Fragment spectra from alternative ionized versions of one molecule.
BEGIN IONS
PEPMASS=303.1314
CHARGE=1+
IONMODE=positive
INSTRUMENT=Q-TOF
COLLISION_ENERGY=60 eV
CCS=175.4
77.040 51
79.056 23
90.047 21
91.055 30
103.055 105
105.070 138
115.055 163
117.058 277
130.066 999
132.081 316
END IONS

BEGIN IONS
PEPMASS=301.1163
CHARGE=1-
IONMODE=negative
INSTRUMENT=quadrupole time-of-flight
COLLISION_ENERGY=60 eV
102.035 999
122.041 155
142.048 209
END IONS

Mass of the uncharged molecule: 302.1241 from 303.1314 as [M+H]+; 302.1236 from 301.1163 as [M-H]-.
Formula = C17H16F2N2O
Fragments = from the [M+H]+ precursor, 117.058 C8H7N+, 105.070 C8H9+, 91.055 C7H7+
Smiles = N1Cc2ccccc2CC1C(=O)Nc1cccc(C(F)F)c1
